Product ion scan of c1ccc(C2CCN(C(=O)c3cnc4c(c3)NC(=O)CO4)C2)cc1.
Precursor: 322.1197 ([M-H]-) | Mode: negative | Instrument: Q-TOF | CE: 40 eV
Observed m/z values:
118.018: 6 C6H2N2O-
119.025: 4 C6H3N2O-
120.033: 6 C6H4N2O-
148.028: 6 C7H4N2O2-
158.037: 3 C8H4N3O-
160.052: 5 C8H6N3O-
188.045: 3 C9H6N3O2-
190.062: 4 C9H8N3O2-
267.114: 4 C16H15N2O2-
292.110: 38 C17H14N3O2-
294.125: 100 C17H16N3O2-
322.120: 11 C18H16N3O3-
